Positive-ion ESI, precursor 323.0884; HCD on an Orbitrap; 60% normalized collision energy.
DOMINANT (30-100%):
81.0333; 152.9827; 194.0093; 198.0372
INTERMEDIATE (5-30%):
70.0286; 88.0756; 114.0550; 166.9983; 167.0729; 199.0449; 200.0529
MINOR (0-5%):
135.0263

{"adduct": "[M+H]+", "neutral_mass": "322.0810", "precursor_ion": "C15H19N2O2S2+", "fragments": "194.0093 C9H8NS2+, 114.0550 C5H8NO2+, 88.0756 C4H10NO+, 81.0333 C5H5O+, 70.0286 C3H4NO+", "formula": "C15H18N2O2S2", "rdbe": "8", "groups": "amide, morpholine, thiophene, thiazole", "smiles": "Cc1nc(-c2cccs2)c(CCC(=O)N2CCOCC2)s1"}
